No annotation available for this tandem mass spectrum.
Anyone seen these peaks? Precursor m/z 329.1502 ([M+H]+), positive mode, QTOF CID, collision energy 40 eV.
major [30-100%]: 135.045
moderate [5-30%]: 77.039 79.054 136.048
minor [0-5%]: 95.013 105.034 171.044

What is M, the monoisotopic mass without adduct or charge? 328.1423
Elemental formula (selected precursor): C18H21N2O4+
What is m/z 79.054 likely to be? C6H7+
Neutral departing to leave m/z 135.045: C10H14N2O2
Which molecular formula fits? C18H20N2O4
Rings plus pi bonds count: 10
Deduced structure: O=C(c1ccoc1)N1CCC(NCc2cccc3c2OCO3)CC1
